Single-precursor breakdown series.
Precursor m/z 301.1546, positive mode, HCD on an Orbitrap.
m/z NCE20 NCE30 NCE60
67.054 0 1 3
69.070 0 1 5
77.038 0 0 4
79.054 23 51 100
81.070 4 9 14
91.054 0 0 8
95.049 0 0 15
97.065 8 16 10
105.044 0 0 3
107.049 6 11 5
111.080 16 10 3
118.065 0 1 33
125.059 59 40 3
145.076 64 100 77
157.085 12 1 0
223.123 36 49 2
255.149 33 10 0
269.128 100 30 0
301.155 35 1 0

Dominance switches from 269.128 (C16H17N2O2+) to 79.054 (C6H7+) across the collision energy range.
Adduct: [M+H]+
Fragment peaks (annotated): 269.128 C16H17N2O2+, 255.149 C16H19N2O+, 223.123 C15H15N2+, 157.085 C8H13O3+, 145.076 C9H9N2+, 125.059 C7H9O2+, 111.080 C7H11O+, 107.049 C7H7O+
So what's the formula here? C17H20N2O3
Any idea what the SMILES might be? COC1CCC(C(=O)O)(n2cc(-c3ccccc3)cn2)CC1
